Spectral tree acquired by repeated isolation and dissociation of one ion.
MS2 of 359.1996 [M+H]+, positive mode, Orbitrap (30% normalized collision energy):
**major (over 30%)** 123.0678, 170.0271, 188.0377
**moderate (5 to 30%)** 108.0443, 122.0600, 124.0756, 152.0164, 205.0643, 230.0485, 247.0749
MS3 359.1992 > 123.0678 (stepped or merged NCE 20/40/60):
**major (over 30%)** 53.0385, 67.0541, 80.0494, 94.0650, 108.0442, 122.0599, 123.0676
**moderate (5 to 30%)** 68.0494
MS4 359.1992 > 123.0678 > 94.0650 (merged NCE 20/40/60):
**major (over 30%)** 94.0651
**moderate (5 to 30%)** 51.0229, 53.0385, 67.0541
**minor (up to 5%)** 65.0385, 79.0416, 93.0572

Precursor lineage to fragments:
C17H31N2O4S+ -(C10H22NO3S)-> C7H9NO+ -(CHO)-> C6H8N+
Formula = C17H30N2O4S
Smiles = CC(=O)N1CC2(C1)C(C(=O)NC(C)(C)CC(C)(C)C)CCS2(=O)=O
Name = 2-acetyl-5,5-dioxo-N-(2,4,4-trimethylpentan-2-yl)-5lambda6-thia-2-azaspiro[3.4]octane-8-carboxamide
